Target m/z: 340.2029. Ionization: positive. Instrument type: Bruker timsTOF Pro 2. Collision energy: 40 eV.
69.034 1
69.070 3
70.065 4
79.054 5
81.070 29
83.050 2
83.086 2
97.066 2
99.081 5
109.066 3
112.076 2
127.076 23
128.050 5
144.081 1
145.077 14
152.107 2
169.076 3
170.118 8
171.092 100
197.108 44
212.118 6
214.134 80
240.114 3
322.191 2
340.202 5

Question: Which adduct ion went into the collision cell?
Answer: [M+H]+
Question: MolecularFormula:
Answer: C20H25N3O2
Question: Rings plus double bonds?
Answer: 10
Question: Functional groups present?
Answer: amide, benzene ring, pyridine, piperazine
Question: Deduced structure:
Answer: c1cccc2ccc(N3CCN(C(=O)C4CCOC(C)C4)CC3)nc12
